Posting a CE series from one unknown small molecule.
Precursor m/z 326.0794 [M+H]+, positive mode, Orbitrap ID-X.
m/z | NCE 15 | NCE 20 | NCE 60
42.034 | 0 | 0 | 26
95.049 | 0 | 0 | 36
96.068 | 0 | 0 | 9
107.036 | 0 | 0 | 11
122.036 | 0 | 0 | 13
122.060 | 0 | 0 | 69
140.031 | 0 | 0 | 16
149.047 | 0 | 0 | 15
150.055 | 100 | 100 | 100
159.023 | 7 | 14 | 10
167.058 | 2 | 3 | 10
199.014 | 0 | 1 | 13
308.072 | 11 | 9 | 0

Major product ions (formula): 308.072 C13H14N3O4S+, 167.058 C8H9NO3+, 150.055 C8H8NO2+, 149.047 C8H7NO2+, 122.060 C7H8NO+, 122.036 C7H6O2+, 107.036 C6H5NO+, 95.049 C6H7O+
Formula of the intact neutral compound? C13H15N3O5S
Inferred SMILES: COc1ccc(C(=O)O)c(NS(=O)(=O)c2cn(C)nc2C)c1
Identify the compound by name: 2-(1,3-dimethyl-1H-pyrazole-4-sulfonamido)-4-methoxybenzoic acid
